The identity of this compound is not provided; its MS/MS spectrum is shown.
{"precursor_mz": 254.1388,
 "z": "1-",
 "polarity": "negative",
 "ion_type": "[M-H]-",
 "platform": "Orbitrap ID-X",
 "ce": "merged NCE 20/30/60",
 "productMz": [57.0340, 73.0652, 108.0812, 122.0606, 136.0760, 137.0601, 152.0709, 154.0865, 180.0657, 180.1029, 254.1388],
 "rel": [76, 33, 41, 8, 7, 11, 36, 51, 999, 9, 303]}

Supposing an [M-H]- ion, M works out to 254.1388 + 1.0073 = 255.1461 Da.
Exam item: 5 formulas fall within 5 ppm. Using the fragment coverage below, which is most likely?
C7H22N5O3P +0.2 ppm, 95%
C11H23F2NOS -3.0 ppm, 87%
C13H21NO4 -3.8 ppm, 99%
Formula C13H21NO4 matches the most product ion signal (-3.8 ppm, 4 rings plus double bonds).
What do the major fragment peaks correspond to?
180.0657 C9H10NO3-, loss of C4H10O
154.0865 C8H12NO2-, loss of C5H8O2 (Boc group as isobutene + CO2)
152.0709 C8H10NO2-, loss of C5H10O2
108.0812 C7H10N-, loss of C6H10O4
73.0652 C4H9O-, loss of C9H11NO3
57.0340 C3H5O-, loss of C10H15NO3
Taken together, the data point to C1(C(=O)O)CC2(CCN1C(=O)OC(C)(C)C)CC2 (C13H21NO4).
